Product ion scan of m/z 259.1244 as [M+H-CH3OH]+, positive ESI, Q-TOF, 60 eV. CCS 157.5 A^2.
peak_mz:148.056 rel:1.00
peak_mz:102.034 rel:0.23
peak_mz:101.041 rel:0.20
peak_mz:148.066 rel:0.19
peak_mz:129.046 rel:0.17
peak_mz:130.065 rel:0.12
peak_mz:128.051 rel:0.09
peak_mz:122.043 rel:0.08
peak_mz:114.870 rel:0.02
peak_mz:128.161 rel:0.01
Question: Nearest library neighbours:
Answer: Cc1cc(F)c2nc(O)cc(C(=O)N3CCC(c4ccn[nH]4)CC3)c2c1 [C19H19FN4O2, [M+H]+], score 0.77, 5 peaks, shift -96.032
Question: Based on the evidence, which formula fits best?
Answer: C16H19FN2O2
Question: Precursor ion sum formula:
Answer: C15H16FN2O+
Question: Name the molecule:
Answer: 2-(6-fluoro-1H-indol-3-yl)-N-[(1R,2S)-2-(methoxymethyl)cyclobutyl]acetamide
Question: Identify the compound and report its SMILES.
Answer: COCC1CCC1NC(=O)Cc1c[nH]c2cc(F)ccc12
